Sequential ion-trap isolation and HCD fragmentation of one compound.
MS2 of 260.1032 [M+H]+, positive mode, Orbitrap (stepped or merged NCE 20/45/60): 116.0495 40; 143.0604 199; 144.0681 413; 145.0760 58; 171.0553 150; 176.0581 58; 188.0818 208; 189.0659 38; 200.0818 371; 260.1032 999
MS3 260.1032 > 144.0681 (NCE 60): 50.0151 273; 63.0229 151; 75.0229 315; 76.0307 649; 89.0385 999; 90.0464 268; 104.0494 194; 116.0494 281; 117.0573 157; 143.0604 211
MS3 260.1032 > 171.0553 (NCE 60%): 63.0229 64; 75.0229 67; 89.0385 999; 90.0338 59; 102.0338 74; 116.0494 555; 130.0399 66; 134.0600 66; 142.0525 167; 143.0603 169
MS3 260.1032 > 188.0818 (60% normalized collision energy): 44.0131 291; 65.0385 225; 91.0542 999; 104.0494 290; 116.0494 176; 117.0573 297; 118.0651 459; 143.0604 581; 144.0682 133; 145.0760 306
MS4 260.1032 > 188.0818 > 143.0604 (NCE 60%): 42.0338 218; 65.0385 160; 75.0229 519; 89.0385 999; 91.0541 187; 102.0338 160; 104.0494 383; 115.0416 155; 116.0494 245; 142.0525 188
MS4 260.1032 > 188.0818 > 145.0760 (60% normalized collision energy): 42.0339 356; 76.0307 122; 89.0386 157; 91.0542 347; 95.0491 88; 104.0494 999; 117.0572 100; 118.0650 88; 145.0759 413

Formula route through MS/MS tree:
C13H14N3O3+ -(C4H6NO3)-> C9H8N2+
C13H14N3O3+ -(C3H7NO2)-> C10H7N2O+
C13H14N3O3+ -(C3H4O2)-> C10H10N3O+ -(CH3NO)-> C9H7N2+
C13H14N3O3+ -(C3H4O2)-> C10H10N3O+ -(CHNO)-> C9H9N2+
Question: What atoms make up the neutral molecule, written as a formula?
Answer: C13H13N3O3
Question: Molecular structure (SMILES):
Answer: C(=O)(O)CCNC(=O)c1cccc(-n2ccnc2)c1
